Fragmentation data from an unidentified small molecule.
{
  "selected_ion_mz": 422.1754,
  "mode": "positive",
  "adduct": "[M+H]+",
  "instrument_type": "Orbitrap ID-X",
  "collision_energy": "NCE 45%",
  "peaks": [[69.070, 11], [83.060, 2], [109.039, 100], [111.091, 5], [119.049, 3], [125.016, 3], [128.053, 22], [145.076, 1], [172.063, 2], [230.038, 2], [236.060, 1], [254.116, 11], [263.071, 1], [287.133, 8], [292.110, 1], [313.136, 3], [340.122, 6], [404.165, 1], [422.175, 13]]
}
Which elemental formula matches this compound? C21H23N7OS
Q: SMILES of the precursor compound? Cc1cccc(-c2nc3sc(N4CCCCC4)nn3c2NC(=O)c2ccnn2C)c1
